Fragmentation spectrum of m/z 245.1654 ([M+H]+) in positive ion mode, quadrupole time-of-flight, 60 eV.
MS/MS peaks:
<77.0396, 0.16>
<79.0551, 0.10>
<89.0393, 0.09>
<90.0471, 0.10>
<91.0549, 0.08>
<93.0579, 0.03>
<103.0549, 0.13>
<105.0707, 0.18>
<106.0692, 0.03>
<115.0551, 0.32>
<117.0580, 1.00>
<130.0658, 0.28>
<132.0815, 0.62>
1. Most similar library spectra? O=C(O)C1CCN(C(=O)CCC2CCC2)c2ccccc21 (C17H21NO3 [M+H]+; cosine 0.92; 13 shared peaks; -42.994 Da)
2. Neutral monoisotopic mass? 244.1576
3. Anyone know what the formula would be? C15H20N2O
4. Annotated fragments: 132.0815 C9H10N+; 117.0580 C8H7N+; 115.0551 C9H7+
5. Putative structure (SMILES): c1cccc2c1CCN2CC(=O)NC1CCCC1
6. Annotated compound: N-cyclopentyl-2-(2,3-dihydro-1H-indol-1-yl)acetamide
